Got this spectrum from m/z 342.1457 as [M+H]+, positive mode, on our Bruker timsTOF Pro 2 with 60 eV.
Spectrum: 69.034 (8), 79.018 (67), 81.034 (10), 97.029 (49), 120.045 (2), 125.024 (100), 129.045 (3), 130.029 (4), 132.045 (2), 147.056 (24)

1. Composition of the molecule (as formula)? C18H19N3O4
2. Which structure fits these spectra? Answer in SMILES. CC(C)N(Cc1nc2ccccc2c(=O)[nH]1)Cc1ccc(C(=O)O)o1
